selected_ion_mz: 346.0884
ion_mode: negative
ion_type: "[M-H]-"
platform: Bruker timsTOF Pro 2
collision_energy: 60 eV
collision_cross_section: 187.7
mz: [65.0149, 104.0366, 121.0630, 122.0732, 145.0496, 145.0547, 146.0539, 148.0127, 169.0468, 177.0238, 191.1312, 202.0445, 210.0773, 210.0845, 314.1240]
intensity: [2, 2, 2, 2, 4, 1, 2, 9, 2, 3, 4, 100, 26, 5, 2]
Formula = C17H13N7S
Smiles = Cc1cc(Sc2nnc(-c3ccncc3)[nH]2)nc(-c2ccncc2)n1
Name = 4-methyl-2-(pyridin-4-yl)-6-{[5-(pyridin-4-yl)-4H-1,2,4-triazol-3-yl]sulfanyl}pyrimidine
